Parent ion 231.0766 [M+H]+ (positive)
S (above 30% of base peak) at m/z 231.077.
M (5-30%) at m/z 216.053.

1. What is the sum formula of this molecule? C12H10N2O3
2. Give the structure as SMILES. c1(C(=O)O)cnc(-c2ccccc2OC)nc1
3. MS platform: Orbitrap ID-X
4. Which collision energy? 20% (normalized)
